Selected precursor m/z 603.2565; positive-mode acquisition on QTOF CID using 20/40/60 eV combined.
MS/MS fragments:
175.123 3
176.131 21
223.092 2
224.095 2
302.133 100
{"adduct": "[2M+H]+", "formula": "C16H19N3OS", "fragments": "302.133 C16H20N3OS+, 176.131 C11H16N2+, 175.123 C11H15N2+", "smiles": "Cc1nc(C(=O)N2CCCCCC2c2ccncc2)cs1"}
